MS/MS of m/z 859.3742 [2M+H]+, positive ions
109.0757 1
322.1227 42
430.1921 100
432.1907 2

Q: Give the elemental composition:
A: C21H27N5O3S
Q: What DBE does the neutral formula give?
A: 11
Q: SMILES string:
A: CCN(CC)S(=O)(=O)c1ccc2c(c1)nc(CCC(=O)Nc1cc(C)ccn1)n2C
Q: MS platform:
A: Bruker timsTOF Pro 2
Q: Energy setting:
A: 40 eV
Q: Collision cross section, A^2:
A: 270.8
